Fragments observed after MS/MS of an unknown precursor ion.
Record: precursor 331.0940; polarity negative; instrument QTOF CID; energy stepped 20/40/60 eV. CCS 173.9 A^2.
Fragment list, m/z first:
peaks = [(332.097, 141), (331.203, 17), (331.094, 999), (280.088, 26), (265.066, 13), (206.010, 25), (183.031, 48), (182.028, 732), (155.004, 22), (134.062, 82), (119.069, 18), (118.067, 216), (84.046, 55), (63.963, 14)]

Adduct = [M-H]-
Neutral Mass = 332.1006
Precursor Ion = C14H17F2N2O3S-
Fragments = 182.028 C8H8NO2S-, 118.067 C8H8N-, 84.046 C4H6NO-
Formula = C14H18F2N2O3S
Rdbe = 6
Groups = lactam; aniline nitrogen; benzene ring
Smiles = CC(CN1CCCC1=O)Nc1ccc(S(=O)(=O)C(F)F)cc1
